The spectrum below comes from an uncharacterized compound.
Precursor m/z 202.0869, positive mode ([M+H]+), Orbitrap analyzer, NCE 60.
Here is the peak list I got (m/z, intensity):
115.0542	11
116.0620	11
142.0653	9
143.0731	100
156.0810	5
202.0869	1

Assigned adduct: [M+H]+. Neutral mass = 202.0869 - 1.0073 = 201.0796 Da.
The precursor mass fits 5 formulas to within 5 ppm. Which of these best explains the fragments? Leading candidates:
C5H11N7S -0.2 ppm, 0%
C7H14F3NS -1.4 ppm, 0%
C4H13ClFN5O +1.8 ppm, 0%
C9H12FNO3 -2.5 ppm, 0%
C12H11NO2 +3.2 ppm, 100%
The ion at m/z 143.0731 discriminates the candidates: C12H11NO2 gives C10H9N+, while C5H11N7S offers no subformula.
Of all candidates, C12H11NO2 explains the product ions best (+3.2 ppm, RDBE 8).
Reading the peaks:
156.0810 C11H10N+, loss of formic acid (or H2O + CO) (CH2O2)
143.0731 C10H9N+, loss of C2H3O2
142.0653 C10H8N+, loss of acetic acid (C2H4O2)
Fragment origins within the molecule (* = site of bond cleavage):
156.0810 *CCc1cncc2ccccc12
143.0731 *Cc1cncc2ccccc12
142.0653 *Cc1cncc2ccccc12
Result: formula C12H11NO2, SMILES O=C(O)CCc1cncc2ccccc12
